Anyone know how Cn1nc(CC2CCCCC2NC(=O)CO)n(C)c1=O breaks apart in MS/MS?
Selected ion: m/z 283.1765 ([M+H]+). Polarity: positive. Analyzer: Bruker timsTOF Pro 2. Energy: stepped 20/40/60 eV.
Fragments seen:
high, 30-100%	126.0668 [C5H8N3O+] 208.1454 [C11H18N3O+] 283.1770 [C13H23N4O3+]
mid, 5-30%	81.0702 [C6H9+]
low, 0-5%	79.0544 [C6H7+] 128.0824 [C5H10N3O+] 140.0826 [C6H10N3O+] 225.1716 [C11H21N4O+] 235.1557 [C12H19N4O+]
Ion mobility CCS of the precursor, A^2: 166.5
